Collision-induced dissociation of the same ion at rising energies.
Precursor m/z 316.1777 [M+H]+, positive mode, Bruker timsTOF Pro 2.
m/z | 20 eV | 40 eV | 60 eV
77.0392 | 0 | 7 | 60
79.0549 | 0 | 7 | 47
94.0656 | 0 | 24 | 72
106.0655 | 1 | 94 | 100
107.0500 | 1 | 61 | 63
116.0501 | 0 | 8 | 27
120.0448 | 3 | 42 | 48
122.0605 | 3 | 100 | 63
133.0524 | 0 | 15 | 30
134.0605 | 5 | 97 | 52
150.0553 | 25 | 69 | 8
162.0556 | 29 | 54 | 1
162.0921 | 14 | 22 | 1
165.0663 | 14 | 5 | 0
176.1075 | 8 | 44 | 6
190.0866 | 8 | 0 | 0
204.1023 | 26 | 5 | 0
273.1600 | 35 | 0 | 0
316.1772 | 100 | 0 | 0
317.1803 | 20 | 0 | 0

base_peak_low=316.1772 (C16H22N5O2+); base_peak_high=106.0655 (C7H8N+)
Fragment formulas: 204.1023 C12H14NO2+, 176.1075 C11H14NO+, 162.0921 C10H12NO+, 162.0556 C9H8NO2+, 150.0553 C8H8NO2+, 134.0605 C8H8NO+, 133.0524 C6H5N4+, 122.0605 C7H8NO+
What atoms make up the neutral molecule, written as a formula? C16H21N5O2
Best-matching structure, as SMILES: CCC1CN(C(=O)Cn2nnnc2C(C)C)c2ccccc2O1
Assigned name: 1-(2-ethyl-3,4-dihydro-2H-1,4-benzoxazin-4-yl)-2-[5-(propan-2-yl)-1H-1,2,3,4-tetrazol-1-yl]ethan-1-one
